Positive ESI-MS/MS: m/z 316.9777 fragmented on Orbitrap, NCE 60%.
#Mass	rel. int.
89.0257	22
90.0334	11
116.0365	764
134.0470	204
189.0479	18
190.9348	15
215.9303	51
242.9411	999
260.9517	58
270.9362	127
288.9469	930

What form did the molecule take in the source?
[M+H]+
Which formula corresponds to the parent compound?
C10H9IN2O2
double_bond_equivalents:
7
Substructure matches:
ester, pyridine, imidazole
Top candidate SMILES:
c1(I)cnc2c(C(=O)OCC)cccn12
